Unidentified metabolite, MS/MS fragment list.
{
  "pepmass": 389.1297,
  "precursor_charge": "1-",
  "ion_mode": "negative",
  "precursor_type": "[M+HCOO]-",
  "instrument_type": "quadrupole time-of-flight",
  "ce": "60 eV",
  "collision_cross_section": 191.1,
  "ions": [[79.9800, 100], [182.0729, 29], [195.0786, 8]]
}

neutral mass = 344.1307
precursor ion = C18H21N4O4S-
fragments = 182.0729 C11H8N3-; 79.9800 H2NO2S-
formula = C17H20N4O2S
rdbe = 10
groups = aniline nitrogen; nitrile; sulfonamide; benzene ring; pyridine; piperidine
smiles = Cc1cccc2c(N3CCC(CS(N)(=O)=O)CC3)c(C#N)cnc12
